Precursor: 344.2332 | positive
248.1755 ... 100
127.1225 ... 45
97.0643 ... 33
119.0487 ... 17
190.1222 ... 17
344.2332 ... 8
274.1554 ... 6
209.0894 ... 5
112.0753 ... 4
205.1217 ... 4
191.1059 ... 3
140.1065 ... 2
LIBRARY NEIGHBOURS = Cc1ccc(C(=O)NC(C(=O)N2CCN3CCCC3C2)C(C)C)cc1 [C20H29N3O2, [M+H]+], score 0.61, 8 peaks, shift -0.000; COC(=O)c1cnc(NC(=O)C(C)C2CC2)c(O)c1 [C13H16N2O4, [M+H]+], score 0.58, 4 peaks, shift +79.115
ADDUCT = [M+H]+
CANDIDATE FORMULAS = C20H29N3O2 (-0.2 ppm), C12H31ClFN7O (-1.0 ppm), C15H32F3N3S (-2.9 ppm), C17H30FN3O3 (-3.5 ppm), C13H26FN9O (+4.3 ppm); 12 CHNOPSFCl formulas within 5 ppm
FORMULA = C20H29N3O2
PRECURSOR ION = C20H30N3O2+
FRAGMENTS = 274.1554 C15H20N3O2+; 248.1755 C14H22N3O+; 190.1222 C12H16NO+; 119.0487 C8H7O+; 112.0753 C6H10NO+; 97.0643 C6H9O+
SMILES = CC1(C)CC1C(=O)N1CCC(c2nccc(C3CCOCC3)n2)CC1
INSTRUMENT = Orbitrap ID-X
COLLISION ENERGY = NCE 30%
